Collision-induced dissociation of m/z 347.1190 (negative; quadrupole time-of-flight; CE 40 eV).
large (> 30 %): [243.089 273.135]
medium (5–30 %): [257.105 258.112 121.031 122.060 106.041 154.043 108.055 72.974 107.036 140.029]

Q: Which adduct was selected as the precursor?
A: [M-H]-
Q: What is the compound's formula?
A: C16H20N4O3S
Q: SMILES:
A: COc1ccc(CNC(=O)CSc2nc(C)cc(N)n2)cc1OC
